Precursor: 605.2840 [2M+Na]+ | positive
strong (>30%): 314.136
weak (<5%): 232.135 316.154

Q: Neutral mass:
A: 291.1471
Q: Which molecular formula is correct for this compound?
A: C16H21NO4
Q: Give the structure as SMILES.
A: COC(=O)C1CC2CCCCC2N1C(=O)c1occc1C
Q: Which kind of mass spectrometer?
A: Bruker timsTOF Pro 2
Q: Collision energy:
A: 60 eV
Q: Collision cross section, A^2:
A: 247.7
